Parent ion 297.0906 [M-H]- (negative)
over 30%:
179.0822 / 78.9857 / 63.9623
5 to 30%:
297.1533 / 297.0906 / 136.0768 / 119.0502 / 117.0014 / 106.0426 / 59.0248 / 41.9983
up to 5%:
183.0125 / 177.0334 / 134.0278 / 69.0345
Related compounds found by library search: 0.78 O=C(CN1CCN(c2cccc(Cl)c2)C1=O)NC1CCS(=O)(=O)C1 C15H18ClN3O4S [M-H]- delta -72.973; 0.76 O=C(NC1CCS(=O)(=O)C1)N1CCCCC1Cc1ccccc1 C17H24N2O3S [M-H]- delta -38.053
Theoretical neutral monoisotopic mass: 298.0987
Formulas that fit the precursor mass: C14H11FN6O (+0.1 ppm), C11H20F2N2OS2 (-2.1 ppm), C15H19ClO4 (+2.3 ppm), C13H18N2O4S (-2.9 ppm), C12H21F2O2PS (+3.6 ppm); 21 CHNOPSFCl formulas within 5 ppm
Determine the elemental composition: C13H18N2O4S
Any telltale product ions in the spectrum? 41.9983 = cyanate
SMILES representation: c1cc(O)ccc1CCNC(=O)NC1CCS(=O)(=O)C1
MS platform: Orbitrap ID-X
Energy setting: merged NCE 20/30/60
